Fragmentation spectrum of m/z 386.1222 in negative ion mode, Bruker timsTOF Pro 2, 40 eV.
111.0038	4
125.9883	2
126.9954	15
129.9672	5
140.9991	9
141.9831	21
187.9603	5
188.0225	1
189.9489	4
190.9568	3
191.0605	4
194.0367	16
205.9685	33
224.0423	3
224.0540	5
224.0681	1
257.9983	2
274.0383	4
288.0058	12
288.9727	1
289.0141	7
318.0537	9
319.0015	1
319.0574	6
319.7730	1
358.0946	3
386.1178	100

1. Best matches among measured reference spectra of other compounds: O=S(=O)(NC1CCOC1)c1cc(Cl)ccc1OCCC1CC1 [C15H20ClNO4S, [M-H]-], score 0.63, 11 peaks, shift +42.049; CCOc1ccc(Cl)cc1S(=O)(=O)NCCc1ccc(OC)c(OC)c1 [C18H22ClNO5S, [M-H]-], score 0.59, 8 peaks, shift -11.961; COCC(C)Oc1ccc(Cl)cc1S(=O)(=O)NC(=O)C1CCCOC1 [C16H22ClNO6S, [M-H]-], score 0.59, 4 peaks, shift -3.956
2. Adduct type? [M-H]-
3. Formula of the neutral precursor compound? C18H26ClNO4S
4. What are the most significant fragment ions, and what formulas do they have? 205.9685 C6H5ClNO3S-; 190.9568 C6H4ClO3S-; 189.9489 C6H3ClO3S-; 187.9603 C6H3ClNO2S-; 126.9954 C6H4ClO-
5. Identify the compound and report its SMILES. CCC1(NS(=O)(=O)c2cc(Cl)ccc2OCC2CCC2)CCOCC1
